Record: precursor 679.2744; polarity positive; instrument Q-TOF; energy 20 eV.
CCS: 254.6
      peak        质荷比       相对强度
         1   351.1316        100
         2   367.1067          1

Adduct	[2M+Na]+
Neutral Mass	328.1423
Formula	C18H20N2O4
Precursor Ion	C36H40N4NaO8+
Fragments	351.1316 C18H20N2NaO4+
Rdbe	10
